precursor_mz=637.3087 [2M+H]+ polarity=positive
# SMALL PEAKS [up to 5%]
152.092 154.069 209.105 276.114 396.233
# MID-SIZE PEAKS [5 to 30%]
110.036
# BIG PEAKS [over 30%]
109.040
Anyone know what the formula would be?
C16H19FN4O2
Structure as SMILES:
Fc1ccc(OC)cc1N1CCN(C(=O)c2cnn(C)c2)CC1
Instrument:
Bruker timsTOF Pro 2
Collision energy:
60 eV
